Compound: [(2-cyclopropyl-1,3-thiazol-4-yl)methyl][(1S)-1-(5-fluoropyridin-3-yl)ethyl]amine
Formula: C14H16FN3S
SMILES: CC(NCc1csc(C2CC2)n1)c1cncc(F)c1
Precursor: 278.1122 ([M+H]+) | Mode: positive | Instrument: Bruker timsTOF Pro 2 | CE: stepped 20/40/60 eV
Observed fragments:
70.996 13
96.025 5
124.056 17
126.072 3
138.038 100
153.049 7
155.064 3
278.113 6
Ion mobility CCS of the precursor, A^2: 161.5
